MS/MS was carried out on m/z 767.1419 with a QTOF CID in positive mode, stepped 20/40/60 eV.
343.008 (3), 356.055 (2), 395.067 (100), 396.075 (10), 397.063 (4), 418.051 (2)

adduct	[2M+Na]+
formula	C16H15F3N2O3S
